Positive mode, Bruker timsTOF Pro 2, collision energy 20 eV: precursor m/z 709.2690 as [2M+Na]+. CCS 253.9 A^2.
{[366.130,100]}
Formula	C17H20F3NO3
Precursor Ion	C34H40F6N2NaO6+
